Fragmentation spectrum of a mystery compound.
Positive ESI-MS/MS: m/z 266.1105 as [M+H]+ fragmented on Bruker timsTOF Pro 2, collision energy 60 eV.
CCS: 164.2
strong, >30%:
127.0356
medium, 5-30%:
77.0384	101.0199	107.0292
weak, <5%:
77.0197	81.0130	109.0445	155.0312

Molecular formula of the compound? C13H13F2N3O. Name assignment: 3-(difluoromethyl)-N-methyl-N-(1-methyl-1H-pyrazol-4-yl)benzamide. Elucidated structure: CN(C(=O)c1cccc(C(F)F)c1)c1cnn(C)c1.
